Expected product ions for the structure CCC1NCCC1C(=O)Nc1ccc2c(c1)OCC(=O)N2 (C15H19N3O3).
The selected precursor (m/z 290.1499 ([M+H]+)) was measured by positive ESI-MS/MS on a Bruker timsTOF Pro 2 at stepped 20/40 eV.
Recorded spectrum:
picco 126.091 int. 100
picco 135.055 int. 60
picco 163.054 int. 73
picco 233.091 int. 29
Collision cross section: 191.8
